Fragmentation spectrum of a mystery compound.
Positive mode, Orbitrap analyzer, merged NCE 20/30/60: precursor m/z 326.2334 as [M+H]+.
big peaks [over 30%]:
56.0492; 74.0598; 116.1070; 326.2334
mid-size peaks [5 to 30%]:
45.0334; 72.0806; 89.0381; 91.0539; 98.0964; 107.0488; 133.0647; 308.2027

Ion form [M+H]+; neutral M computed as 326.2334 - 1.0073 = 325.2261.
Formula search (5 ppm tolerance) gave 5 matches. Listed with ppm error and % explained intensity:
C11H31N7O2S +0.4 ppm, 84%
C15H32FNO5 -1.0 ppm, 65%
C19H27N5 -1.6 ppm, 31%
C18H31NO4 +2.5 ppm, 92%
C16H33F2NOS +3.2 ppm, 84%
We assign C18H31NO4, which fits the MS/MS peaks best (+2.5 ppm; RDBE = 4).
Subformula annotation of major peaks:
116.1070 C6H14NO+, loss of C12H18O3
98.0964 C6H12N+, loss of C12H20O4
74.0598 C3H8NO+, loss of C15H24O3
72.0806 C4H10N+, loss of C14H22O4
56.0492 C3H6N+, loss of C15H26O4
Class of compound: Benzenoids > Benzene and substituted derivatives > Benzylethers
Pretty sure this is Bisoprolol, C18H31NO4, SMILES CC(C)NCC(O)COc1ccc(COCCOC(C)C)cc1.
